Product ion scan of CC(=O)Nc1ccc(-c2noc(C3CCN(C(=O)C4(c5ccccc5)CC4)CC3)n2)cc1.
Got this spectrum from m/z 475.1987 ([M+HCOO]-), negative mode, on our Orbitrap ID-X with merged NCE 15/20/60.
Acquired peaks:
dominant [>30%]: m/z 158.035 / 173.059 / 429.193
intermediate [5-30%]: m/z 44.998
